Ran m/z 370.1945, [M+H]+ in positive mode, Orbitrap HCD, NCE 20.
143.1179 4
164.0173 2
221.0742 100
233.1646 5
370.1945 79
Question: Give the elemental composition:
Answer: C21H27N3OS
Question: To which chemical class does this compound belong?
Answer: Organoheterocyclic compounds / Thienopyrroles
Question: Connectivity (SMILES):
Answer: CC(C)N(CCCNC(=O)c1cc2sccc2n1C)Cc1ccccc1
